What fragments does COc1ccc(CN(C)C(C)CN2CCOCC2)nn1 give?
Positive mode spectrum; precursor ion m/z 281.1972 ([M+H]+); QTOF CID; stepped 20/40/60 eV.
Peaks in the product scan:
128.108;1.00 194.129;0.30 281.198;0.20 151.087;0.17 137.071;0.08 84.081;0.06 86.061;0.02 123.057;0.02
Collision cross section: 161.6
